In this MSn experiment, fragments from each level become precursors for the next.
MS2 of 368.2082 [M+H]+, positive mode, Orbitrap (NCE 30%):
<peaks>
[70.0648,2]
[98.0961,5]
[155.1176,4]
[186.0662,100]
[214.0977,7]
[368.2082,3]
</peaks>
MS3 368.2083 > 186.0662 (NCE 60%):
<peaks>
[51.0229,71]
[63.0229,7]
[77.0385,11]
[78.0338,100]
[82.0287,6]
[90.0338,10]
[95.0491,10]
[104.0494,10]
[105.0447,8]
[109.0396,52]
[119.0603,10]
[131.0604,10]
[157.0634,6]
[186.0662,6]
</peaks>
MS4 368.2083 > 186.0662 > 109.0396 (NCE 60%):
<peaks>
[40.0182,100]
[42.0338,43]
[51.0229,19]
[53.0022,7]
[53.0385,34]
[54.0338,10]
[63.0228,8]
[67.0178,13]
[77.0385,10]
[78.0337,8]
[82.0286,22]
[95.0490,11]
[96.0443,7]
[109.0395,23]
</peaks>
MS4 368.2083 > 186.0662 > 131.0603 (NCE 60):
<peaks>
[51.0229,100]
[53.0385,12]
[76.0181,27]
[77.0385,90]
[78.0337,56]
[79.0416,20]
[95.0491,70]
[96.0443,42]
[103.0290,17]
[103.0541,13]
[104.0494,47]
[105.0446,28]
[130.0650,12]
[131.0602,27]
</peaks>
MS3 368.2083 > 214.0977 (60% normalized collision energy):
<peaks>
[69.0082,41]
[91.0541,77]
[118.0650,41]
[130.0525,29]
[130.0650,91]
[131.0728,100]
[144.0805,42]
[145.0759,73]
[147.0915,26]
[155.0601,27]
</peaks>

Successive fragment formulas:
C20H26N5O2+ -(C10H18N2O)-> C10H8N3O+ -(C5H3N)-> C5H5N2O+
C20H26N5O2+ -(C10H18N2O)-> C10H8N3O+ -(C2HNO)-> C8H7N2+
C20H26N5O2+ -(C8H14N2O)-> C12H12N3O+
Formula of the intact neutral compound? C20H25N5O2
Write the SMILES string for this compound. Cc1c(C(=O)NC2CCN(C(=O)C3CC3)CC2C)cnn1-c1ccncc1
